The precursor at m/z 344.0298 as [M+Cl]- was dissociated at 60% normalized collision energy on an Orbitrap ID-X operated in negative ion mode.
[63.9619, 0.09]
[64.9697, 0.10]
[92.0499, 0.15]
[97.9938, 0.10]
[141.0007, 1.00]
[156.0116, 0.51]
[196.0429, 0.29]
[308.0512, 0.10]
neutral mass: 309.0606
formula: C13H15N3O2S2
fragments: 196.0429 C9H10NO2S-; 97.9938 C3H2N2S-; 64.9697 HO2S-; 63.9619 O2S-
smiles: O=S(=O)(NC1CCN(c2nccs2)C1)c1ccccc1
